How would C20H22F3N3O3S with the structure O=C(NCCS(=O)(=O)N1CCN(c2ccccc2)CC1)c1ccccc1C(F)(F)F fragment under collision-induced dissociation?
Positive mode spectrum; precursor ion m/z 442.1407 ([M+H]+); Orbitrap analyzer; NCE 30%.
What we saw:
| m/z | rel. int. | ion |
|---|---|---|
| 120.0807 | 7 | C8H10N+ |
| 161.1073 | 4 | C10H13N2+ |
| 162.1150 | 17 | C10H14N2+ |
| 163.1229 | 100 | C10H15N2+ |
| 173.0209 | 38 | C8H4F3O+ |
| 189.1385 | 7 |  |
| 205.0428 | 13 | C10H9N2OS+ |
| 210.1022 | 6 |  |
| 216.0631 | 23 | C10H9F3NO+ |
| 233.0381 | 8 | C11H9N2O2S+ |
| 260.0184 | 5 | C10H8F2NO3S+ |
| 280.0252 | 86 | C10H9F3NO3S+ |
